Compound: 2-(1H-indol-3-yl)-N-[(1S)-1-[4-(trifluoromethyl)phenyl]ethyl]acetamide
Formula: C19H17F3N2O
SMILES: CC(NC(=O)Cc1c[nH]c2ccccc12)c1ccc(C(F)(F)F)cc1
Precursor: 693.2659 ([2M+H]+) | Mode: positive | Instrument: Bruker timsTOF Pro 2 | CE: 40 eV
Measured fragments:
130.066=41;
158.060=10;
173.057=9;
175.087=51;
190.084=4;
347.137=100
CCS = 247.1
